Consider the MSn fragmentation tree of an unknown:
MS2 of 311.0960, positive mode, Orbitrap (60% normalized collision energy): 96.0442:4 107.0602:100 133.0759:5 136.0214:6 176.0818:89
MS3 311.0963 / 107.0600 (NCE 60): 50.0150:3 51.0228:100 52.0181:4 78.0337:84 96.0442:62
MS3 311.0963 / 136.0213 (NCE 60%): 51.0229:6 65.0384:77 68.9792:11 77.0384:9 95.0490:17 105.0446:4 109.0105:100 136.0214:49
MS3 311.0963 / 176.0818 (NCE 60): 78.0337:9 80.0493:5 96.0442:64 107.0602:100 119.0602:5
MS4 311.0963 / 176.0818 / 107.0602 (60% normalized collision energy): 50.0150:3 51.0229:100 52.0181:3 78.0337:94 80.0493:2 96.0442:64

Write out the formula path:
C16H15N4OS+, minus C10H8N2OS gives C6H7N2+
C16H15N4OS+, minus C9H9N3O gives C7H6NS+
C16H15N4OS+, minus C7H5NS gives C9H10N3O+, minus C3H3NO gives C6H7N2+
Which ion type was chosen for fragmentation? [M+H]+. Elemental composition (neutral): C16H14N4OS. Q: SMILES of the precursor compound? O=C(NC1CN(c2ccccn2)C1)c1nc2ccccc2s1.
